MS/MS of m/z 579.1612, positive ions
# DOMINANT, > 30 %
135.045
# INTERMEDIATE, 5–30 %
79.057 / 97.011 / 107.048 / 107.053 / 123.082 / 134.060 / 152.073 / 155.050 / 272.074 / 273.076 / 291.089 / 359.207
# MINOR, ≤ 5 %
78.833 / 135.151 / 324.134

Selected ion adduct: [2M+H]+. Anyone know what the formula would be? C15H15NO3S. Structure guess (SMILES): O=C(CCc1cccs1)NCc1ccc(C(=O)O)cc1. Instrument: Bruker timsTOF Pro 2. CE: 60 eV. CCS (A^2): 227.4.
